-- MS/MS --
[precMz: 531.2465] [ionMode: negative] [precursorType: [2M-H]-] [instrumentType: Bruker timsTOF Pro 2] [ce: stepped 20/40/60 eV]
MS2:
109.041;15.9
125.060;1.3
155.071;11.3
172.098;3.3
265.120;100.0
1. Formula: C13H18N2O4
2. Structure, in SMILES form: O=C(NCC(C(=O)O)C1CCOCC1)c1ccc[nH]1
